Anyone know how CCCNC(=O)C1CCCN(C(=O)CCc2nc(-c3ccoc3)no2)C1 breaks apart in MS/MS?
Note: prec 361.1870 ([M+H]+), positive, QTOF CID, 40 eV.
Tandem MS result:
253.155   17.8 | 225.160   15.7 | 193.097   14.6 | 171.150   41.2 | 166.086   39.3 | 163.051   100.0 | 153.139   74.1 | 138.092   17.4 | 135.056   79.7 | 124.076   15.0 | 120.045   32.9 | 112.076   87.9 | 111.092   15.0 | 107.061   23.9 | 84.081   41.6 | 82.029   15.0
